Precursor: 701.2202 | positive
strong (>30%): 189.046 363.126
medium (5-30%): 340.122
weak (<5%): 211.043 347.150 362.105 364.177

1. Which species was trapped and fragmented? [2M+Na]+
2. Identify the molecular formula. C16H21NO5S
3. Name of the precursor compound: (1s,3s)-3-(N-methyl-2,2-dimethyl-2,3-dihydro-1-benzofuran-5-sulfonamido)cyclobutane-1-carboxylic acid
4. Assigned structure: CN(C1CC(C(=O)O)C1)S(=O)(=O)c1ccc2c(c1)CC(C)(C)O2
5. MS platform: Bruker timsTOF Pro 2
6. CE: 20/40/60 eV combined
7. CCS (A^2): 261.1
